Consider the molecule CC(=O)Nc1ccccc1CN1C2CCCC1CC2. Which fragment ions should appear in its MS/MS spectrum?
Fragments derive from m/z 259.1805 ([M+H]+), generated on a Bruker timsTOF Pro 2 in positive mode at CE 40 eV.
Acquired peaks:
106.0657:100 148.0763:45 112.1126:21 130.0657:7 95.0862:3
CCS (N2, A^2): 157.5
